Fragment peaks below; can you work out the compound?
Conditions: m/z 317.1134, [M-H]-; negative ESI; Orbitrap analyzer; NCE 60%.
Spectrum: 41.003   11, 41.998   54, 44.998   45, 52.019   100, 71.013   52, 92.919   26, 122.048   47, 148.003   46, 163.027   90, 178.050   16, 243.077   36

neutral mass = 318.1216
precursor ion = C16H17N2O5-
fragments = 243.077 C13H11N2O3-, 178.050 C9H8NO3-, 122.048 C6H6N2O-, 52.019 C3H2N-, 41.998 CNO-
diagnostic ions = 41.998 = cyanate
formula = C16H18N2O5
rdbe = 9
groups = amide, methoxy, benzene ring
smiles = COc1cc(C(=O)Nc2onc3c2CCC3)cc(OC)c1OC
